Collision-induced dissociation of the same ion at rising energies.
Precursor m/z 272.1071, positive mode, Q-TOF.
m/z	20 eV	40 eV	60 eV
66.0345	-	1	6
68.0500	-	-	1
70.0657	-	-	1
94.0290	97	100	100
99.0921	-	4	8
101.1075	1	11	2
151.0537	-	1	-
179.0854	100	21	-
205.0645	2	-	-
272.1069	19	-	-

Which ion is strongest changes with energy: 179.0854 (C6H15N2O2S+) at the low end, 94.0290 (C5H4NO+) at the high end.
- Determine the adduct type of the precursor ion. [M+H]+
- Main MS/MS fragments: 179.0854 C6H15N2O2S+; 101.1075 C5H13N2+; 94.0290 C5H4NO+
- Deduce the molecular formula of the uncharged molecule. C11H17N3O3S
- Proposed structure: CS(=O)(=O)N1CCCN(C(=O)c2cc[nH]c2)CC1
